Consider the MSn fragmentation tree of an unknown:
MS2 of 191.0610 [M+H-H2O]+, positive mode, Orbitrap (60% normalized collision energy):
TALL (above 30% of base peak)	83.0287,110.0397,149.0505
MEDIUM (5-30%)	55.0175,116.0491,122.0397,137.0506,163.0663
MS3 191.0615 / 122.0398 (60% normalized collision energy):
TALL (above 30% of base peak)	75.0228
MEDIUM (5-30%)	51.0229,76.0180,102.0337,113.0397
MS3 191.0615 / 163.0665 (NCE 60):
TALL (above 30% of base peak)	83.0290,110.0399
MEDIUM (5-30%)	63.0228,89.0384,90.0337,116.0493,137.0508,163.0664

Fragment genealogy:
C10H8FN2O+, minus CO gives C9H8FN2+
FORMULA	C10H9FN2O2
SMILES	c12cccc(F)c1nc(CCC(=O)O)[nH]2
NAME	3-(4-fluoro-1H-1,3-benzodiazol-2-yl)propanoic acid
